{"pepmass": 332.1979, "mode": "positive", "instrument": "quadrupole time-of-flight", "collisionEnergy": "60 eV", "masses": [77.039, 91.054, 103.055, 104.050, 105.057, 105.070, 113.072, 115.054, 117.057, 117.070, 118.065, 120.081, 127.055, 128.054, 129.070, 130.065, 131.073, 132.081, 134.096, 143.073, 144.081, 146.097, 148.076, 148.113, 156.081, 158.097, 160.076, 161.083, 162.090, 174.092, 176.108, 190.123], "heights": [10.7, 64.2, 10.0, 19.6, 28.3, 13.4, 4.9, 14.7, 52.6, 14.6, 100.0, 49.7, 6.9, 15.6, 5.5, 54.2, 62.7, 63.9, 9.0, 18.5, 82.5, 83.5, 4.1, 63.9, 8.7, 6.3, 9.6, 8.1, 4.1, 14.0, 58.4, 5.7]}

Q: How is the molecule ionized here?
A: [M+H]+
Q: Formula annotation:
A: C18H25N3O3
Q: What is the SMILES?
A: CC1CN(C(=O)CCc2ccccc2N2CCOCC2)CC(=O)N1
Q: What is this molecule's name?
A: 6-methyl-4-{3-[2-(morpholin-4-yl)phenyl]propanoyl}piperazin-2-one
